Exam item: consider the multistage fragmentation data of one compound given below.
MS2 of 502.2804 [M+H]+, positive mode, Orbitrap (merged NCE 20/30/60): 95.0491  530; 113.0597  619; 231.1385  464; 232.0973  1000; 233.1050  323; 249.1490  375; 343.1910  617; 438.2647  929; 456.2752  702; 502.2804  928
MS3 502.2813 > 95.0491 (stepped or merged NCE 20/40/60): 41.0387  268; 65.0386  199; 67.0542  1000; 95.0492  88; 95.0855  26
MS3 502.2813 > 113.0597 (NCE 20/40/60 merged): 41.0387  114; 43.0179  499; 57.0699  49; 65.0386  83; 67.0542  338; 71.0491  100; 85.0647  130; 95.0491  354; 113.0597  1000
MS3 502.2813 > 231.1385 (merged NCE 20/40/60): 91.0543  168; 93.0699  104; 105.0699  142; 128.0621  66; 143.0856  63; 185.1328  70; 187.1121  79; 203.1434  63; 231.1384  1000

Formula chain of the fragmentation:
C28H40NO7+ -(C22H33NO6)-> C6H7O+
C28H40NO7+ -(C22H31NO5)-> C6H9O2+
C28H40NO7+ -(C13H21NO5)-> C15H19O2+
formula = C28H39NO7
np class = Terpenoids > Pseudoalkaloids
smiles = CC(C)C(C(=O)O)N1Cc2c(cc(O)c3c2OC2(C3)C(C)CCC3C(C)(C)C(O)C(O)CC32C)C1=O
